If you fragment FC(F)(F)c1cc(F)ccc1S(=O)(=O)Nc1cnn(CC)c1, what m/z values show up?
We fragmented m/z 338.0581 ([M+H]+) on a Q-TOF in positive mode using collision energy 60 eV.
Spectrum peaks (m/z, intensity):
M/Z = 69.0450 83.0604 96.0559 110.0717 163.0163
height = 0.28 0.06 1.00 0.08 0.03
CCS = 169.4
